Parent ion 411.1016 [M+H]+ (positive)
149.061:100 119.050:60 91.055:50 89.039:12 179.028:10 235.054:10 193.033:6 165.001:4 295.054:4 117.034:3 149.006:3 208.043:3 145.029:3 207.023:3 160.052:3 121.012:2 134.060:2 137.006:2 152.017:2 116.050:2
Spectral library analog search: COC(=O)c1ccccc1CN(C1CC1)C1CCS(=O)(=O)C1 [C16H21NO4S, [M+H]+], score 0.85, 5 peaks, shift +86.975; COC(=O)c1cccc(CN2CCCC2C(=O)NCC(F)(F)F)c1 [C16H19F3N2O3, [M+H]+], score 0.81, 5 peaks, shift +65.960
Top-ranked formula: C21H18N2O5S
Annotate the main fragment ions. 179.028 C8H7N2OS+, 149.061 C9H9O2+, 119.050 C8H7O+, 91.055 C7H7+, 89.039 C7H5+
Fingerprint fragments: 91.055 = benzyl/tropylium
Structure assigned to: methyl 2-(2-{[4-(2,3-dihydro-1,4-benzodioxin-6-yl)-1,3-thiazol-2-yl]carbamoyl}phenyl)acetate
Resolved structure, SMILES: COC(=O)Cc1ccccc1C(=O)Nc1nc(-c2ccc3c(c2)OCCO3)cs1
MS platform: Bruker timsTOF Pro 2
Which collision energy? 60 eV
Collision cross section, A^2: 198.4
